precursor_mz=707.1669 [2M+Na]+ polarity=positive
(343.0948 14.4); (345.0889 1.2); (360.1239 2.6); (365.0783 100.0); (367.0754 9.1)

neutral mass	342.0886
formula	C14H18N2O6S
instrument	Bruker timsTOF Pro 2
collision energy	20 eV
ccs	251.9
